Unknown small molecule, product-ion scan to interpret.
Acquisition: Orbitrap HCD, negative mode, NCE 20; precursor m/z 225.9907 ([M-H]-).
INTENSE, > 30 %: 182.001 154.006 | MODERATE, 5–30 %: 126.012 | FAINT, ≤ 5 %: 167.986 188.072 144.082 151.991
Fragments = 182.001 C8H5ClNO2-, 154.006 C7H5ClNO-, 126.012 C6H5ClN-
Neutral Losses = CO2 (carbon dioxide) to 182.001
Formula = C9H6ClNO4
Smiles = O=C(O)Cn1c(=O)oc2ccc(Cl)cc21
